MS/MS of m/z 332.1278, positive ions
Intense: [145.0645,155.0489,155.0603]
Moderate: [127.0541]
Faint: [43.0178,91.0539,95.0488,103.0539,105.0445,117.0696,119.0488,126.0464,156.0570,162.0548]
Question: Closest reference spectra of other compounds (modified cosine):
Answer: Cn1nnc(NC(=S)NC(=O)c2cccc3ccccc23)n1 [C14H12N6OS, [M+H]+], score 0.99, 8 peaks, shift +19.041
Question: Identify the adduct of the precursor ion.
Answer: [M+H]+
Question: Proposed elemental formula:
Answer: C21H17NO3
Question: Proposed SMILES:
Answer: CN1C(=O)C(O)(CC(=O)c2cccc3ccccc23)c2ccccc21
Question: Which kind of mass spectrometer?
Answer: Orbitrap ID-X
Question: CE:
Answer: NCE 60%
